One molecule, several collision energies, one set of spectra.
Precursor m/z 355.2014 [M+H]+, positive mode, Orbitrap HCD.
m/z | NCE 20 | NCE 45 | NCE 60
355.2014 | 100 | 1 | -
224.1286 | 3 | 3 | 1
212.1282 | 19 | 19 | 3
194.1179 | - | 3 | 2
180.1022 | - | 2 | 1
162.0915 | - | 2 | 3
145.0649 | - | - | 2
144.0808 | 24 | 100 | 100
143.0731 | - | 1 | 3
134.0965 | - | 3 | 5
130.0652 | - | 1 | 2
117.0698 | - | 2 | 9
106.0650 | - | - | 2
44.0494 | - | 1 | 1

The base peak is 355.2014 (C21H27N2O3+) when the collision energy is low and 144.0808 (C10H10N+) when it is high.
Candidate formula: C21H26N2O3
Which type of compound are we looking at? Yohimbine alkaloids
Elucidated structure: COC(=O)C1C(O)CCC2CN3CCc4c([nH]c5ccccc45)C3CC21
Where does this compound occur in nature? Catharanthus roseus, Rauvolfia serpentina and others
